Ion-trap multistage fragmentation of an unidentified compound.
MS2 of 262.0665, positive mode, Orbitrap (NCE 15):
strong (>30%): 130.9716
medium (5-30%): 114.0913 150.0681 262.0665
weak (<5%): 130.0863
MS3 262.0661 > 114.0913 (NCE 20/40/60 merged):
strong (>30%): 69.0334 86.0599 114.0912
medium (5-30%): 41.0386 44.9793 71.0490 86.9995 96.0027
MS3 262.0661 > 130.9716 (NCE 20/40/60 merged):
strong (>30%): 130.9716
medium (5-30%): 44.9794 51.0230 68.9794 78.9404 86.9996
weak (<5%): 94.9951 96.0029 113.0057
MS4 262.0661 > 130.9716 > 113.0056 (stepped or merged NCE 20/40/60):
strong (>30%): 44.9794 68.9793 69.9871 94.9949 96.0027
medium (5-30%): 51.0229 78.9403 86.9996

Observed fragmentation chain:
C11H17ClNO2S+ -(C5H5ClOS)-> C6H12NO+
C11H17ClNO2S+ -(C6H13NO2)-> C5H4ClS+
ADDUCT	[M+H]+
FORMULA	C11H16ClNO2S
SMILES	CCN(CCCC(=O)O)Cc1ccc(Cl)s1
